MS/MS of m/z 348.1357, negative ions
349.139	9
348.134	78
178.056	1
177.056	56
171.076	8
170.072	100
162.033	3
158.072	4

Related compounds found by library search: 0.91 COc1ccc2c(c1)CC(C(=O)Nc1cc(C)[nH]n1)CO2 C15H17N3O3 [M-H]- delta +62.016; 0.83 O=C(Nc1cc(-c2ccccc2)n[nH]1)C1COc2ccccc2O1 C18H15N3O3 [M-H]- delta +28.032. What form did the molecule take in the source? [M-H]-. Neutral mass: 349.1426. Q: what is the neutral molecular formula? C20H19N3O3. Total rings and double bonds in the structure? 13. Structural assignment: COc1ccc2c(c1)OCC(C(=O)Nc1ccc(-c3c[nH]cn3)cc1)C2. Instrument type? Bruker timsTOF Pro 2. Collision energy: 20 eV. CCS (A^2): 219.1.
